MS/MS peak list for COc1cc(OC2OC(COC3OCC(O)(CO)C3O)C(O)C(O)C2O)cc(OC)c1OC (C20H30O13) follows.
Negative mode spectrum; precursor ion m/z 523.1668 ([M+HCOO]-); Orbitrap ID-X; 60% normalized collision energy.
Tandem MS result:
59.0135,999 = C2H3O2-
71.0135,733 = C3H3O2-
73.0292,136 = C3H5O2-
89.0241,361 = C3H5O3-
97.0292,152 = C5H5O2-
125.0241,241 = C6H5O3-
153.0190,359 = C7H5O4-
168.0425,367 = C8H8O4-
